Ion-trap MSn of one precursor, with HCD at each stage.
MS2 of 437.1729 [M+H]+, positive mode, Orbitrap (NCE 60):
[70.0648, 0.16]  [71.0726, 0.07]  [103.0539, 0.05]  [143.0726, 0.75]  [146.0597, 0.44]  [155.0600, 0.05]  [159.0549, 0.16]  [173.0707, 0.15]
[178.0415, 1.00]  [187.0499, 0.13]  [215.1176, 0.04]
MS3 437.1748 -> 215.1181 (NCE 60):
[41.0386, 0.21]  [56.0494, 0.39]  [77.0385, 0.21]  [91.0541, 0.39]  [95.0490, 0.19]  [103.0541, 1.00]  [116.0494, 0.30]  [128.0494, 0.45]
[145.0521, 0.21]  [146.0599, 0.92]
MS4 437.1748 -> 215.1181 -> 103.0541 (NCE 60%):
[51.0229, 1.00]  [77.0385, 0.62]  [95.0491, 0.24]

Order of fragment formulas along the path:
C24H26ClN4O2+ -(C11H11ClN2O)-> C13H15N2O+
Q: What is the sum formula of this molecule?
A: C24H25ClN4O2
Q: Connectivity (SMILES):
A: CC(C)Cn1nc(CC(=O)NCCc2c[nH]c3ccc(Cl)cc23)c2ccccc2c1=O
